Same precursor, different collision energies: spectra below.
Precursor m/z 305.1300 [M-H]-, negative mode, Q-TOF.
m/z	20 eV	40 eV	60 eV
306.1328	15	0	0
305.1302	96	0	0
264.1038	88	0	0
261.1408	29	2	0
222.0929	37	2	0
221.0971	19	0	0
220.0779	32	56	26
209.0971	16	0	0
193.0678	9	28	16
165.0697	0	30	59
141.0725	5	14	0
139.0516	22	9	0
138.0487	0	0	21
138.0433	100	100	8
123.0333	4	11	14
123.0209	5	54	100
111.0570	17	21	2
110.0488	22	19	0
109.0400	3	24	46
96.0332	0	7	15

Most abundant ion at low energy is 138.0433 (C6H6N2O2-); at high energy it is 123.0209 (C5H3N2O2-).
FRAGMENTS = 261.1408 C18H17N2-, 193.0678 C14H9O-, 141.0725 C11H9-, 139.0516 C6H7N2O2-, 138.0487 C11H6-, 138.0433 C6H6N2O2-, 123.0333 C6H5NO2-, 123.0209 C5H3N2O2-
FORMULA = C19H18N2O2
SMILES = Cc1noc(C)c1NC(=O)C1CC1c1cccc2ccccc12
NAME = N-(3,5-dimethyl-1,2-oxazol-4-yl)-2-(naphthalen-1-yl)cyclopropane-1-carboxamide
